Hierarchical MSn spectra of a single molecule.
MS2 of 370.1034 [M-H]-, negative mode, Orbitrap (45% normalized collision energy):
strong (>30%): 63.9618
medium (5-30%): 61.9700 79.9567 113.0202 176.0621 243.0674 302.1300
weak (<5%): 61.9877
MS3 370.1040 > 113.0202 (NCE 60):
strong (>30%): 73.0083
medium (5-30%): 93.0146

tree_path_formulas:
C16H18F2N3O3S- -(C10H15N3O3S)-> C6H3F2-
Formula: C16H19F2N3O3S
Smiles: O=S(=O)(Cc1cc(F)ccc1F)Nc1cnn(CC2CCCCO2)c1
